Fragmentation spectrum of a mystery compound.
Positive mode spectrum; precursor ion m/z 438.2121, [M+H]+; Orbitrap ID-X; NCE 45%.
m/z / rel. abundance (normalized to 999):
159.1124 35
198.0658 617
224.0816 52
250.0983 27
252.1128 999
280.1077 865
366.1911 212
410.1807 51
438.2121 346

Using [M+H]+, the arithmetic 438.2121 - 1.0073 gives 437.2048 Da for M.
Exam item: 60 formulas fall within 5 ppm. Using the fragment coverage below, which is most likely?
C15H31N7O6S -1.9 ppm, 97%
C14H34F2N5O4PS +2.5 ppm, 98%
C23H27N5O4 -3.4 ppm, 100%
Fragment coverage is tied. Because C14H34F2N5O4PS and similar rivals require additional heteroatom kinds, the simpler C23H27N5O4 is chosen (-3.4 ppm; RDBE 13).
Taking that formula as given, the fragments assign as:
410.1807 C21H24N5O4+, loss of ethylene (C2H4)
366.1911 C20H24N5O2+, loss of C3H4O2
280.1077 C16H14N3O2+, loss of C7H14N2O2
252.1128 C15H14N3O+, loss of C8H14N2O3
224.0816 C13H10N3O+, loss of C10H18N2O3
198.0658 C11H8N3O+, loss of C12H20N2O3
159.1124 C7H15N2O2+, loss of C16H13N3O2
Q: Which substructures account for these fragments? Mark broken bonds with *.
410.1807 *OC(=O)N1CCN(C(=O)C2CCN(c3ncnc4c3oc3ccccc34)CC2)CC1
366.1911 *N1CCN(C(=O)C2CCN(c3ncnc4c3oc3ccccc34)CC2)CC1
280.1077 *C(=O)C1CCN(c2ncnc3c2oc2ccccc23)CC1
252.1128 *C1CCN(c2ncnc3c2oc2ccccc23)CC1
ID: O=C(C1CCN(c2ncnc3c2oc2ccccc23)CC1)N1CCN(C(=O)OCC)CC1  FORMULA: C23H27N5O4
